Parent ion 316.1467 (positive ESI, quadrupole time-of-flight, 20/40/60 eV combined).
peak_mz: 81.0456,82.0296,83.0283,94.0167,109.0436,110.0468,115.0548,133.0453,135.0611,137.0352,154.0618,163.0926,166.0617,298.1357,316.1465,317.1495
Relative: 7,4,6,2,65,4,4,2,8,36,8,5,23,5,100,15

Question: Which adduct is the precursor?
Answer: [M+H]+
Question: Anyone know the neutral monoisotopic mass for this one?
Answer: 315.1383
Question: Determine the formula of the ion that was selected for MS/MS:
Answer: C17H19FN3O2+
Question: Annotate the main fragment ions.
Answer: 298.1357 C17H17FN3O+, 166.0617 C7H8N3O2+, 163.0926 C11H12F+, 154.0618 C6H8N3O2+, 137.0352 C6H5N2O2+, 135.0611 C9H8F+, 115.0548 C9H7+, 109.0436 C7H6F+
Question: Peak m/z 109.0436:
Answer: C7H6F+
Question: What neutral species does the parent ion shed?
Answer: H2O (water) to 298.1357
Question: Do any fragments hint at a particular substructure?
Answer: 109.0436 = fluorobenzyl
Question: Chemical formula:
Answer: C17H18FN3O2
Question: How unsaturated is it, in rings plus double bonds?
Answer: 10
Question: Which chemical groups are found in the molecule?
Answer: amide, methoxy, benzene ring, pyrrolidine, aryl fluoride
Question: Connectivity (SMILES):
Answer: COc1ccc(C(=O)N2CCCC2Cc2ccc(F)cc2)nn1
Question: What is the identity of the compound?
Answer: 3-{2-[(4-fluorophenyl)methyl]pyrrolidine-1-carbonyl}-6-methoxypyridazine
